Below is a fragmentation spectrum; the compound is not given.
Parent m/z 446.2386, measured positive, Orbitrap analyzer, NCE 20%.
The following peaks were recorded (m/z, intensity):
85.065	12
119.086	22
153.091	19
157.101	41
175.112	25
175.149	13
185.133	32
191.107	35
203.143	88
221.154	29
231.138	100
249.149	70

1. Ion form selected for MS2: [M+NH4]+
2. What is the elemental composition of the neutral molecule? C21H32O9
3. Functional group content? lactone; alcohol; glycoside
4. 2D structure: C=CC1(C)CC(O)C2C(C)C(=O)OC2C1C(C)=COC1OC(CO)C(O)C(O)C1O
